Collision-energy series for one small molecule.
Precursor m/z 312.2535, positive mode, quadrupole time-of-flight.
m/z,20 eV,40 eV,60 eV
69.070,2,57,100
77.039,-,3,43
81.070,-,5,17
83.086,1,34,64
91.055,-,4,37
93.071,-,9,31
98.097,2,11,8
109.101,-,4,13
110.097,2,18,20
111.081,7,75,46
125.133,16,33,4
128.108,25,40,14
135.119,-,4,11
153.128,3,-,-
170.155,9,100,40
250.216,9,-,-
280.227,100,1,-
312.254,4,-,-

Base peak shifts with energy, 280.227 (C17H30NO2+) first, then 69.070 (C5H9+) at the top of the ramp.
What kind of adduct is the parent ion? [M+H]+
Assigned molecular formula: C18H33NO3
What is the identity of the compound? N-[1-(4-methoxyoxan-4-yl)ethyl]-3,3,5-trimethylcyclohexane-1-carboxamide
Resolved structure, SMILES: COC1(C(C)NC(=O)C2CC(C)CC(C)(C)C2)CCOCC1
